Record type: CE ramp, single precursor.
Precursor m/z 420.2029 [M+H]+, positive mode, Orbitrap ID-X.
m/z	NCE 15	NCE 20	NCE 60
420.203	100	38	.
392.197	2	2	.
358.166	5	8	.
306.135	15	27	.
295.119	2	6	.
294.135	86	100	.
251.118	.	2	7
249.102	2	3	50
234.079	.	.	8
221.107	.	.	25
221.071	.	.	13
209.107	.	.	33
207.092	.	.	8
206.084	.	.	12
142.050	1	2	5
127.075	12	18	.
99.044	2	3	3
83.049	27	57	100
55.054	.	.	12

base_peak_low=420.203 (C23H26N5O3+); base_peak_high=83.049 (C5H7O+)
Formula	C23H25N5O3
Class	Organoheterocyclic compounds > Azoles
Smiles	CCc1ccc(-n2nnc(C(=O)N3CCC4(CC3)OCCO4)c2-c2cccnc2)cc1
